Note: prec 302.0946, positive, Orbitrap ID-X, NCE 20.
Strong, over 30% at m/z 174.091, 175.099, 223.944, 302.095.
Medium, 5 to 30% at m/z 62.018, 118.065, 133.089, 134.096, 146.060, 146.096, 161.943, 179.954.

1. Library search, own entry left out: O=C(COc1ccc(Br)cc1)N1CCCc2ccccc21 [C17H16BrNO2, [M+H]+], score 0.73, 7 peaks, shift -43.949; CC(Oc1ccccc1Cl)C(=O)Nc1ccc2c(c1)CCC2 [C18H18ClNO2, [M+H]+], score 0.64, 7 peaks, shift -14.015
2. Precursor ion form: [M+H]+
3. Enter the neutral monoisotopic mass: 301.0870
4. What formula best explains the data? C17H16ClNO2
5. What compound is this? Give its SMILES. O=C(COc1ccccc1Cl)N1CCCc2ccccc21
